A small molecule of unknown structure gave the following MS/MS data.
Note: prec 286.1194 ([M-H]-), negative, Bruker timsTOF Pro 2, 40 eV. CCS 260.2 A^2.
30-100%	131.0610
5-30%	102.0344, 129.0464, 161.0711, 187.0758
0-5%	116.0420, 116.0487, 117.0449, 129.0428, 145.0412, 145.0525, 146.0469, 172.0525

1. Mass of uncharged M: 287.1270
2. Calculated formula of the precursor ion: C15H16N3O3-
3. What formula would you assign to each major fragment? 161.0711 C9H9N2O-, 131.0610 C8H7N2-, 129.0464 C8H5N2-, 102.0344 C7H4N-
4. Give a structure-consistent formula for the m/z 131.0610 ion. C8H7N2-
5. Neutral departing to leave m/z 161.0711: C6H7NO2
6. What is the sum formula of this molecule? C15H17N3O3
7. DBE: 9
8. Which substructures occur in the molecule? carboxylic acid; amide; benzene ring; pyrazole
9. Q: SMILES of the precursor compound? Cn1nc(C(=O)NC(CC2CC2)C(=O)O)c2ccccc21
